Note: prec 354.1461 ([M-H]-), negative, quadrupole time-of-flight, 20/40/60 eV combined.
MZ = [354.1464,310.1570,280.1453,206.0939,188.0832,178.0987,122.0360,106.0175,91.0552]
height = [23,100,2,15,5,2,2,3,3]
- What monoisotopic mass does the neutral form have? 355.1532
- Determine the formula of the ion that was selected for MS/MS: C19H20N3O4-
- Key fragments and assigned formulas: 310.1570 C18H20N3O2-, 206.0939 C10H12N3O2-, 188.0832 C10H10N3O-
- Fragment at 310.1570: C18H20N3O2-
- Observed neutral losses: CO2 (carbon dioxide) to 310.1570
- Formula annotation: C19H21N3O4
- Double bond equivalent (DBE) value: 11
- Identify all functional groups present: carboxylic acid; amide; benzene ring; piperidine
- SMILES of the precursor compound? O=C(O)c1cnc(C(=O)N2CCC(OCCc3ccccc3)CC2)cn1
